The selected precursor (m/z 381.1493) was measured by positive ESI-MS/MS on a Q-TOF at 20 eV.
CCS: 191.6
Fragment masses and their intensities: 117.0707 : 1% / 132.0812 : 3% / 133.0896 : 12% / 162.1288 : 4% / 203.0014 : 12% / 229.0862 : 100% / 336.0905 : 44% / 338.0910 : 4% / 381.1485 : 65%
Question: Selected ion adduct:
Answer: [M+H]+
Question: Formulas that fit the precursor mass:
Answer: C18H24N2O5S (+3.8 ppm), C13H24F4N2O4S (+7.2 ppm), C19H25FN2OS2 (+7.3 ppm); 117 CHNOPSFCl formulas within 10 ppm
Question: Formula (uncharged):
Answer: C18H24N2O5S
Question: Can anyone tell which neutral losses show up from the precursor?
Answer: C2H7N (dimethylamine or ethylamine) to 336.0905
Question: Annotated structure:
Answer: c1c(C(=O)OC)oc(C)c1S(=O)(=O)NC(C)C(c1ccccc1)N(C)C
